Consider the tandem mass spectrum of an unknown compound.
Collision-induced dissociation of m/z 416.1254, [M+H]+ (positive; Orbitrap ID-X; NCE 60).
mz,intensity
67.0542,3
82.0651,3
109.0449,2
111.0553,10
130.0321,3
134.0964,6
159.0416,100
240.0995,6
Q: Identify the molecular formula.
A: C18H20F3N3O3S
Q: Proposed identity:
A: 3-methyl-6-[(1-{[3-(trifluoromethyl)phenyl]methanesulfonyl}pyrrolidin-3-yl)methoxy]pyridazine
Q: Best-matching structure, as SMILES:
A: Cc1ccc(OCC2CCN(S(=O)(=O)Cc3cccc(C(F)(F)F)c3)C2)nn1
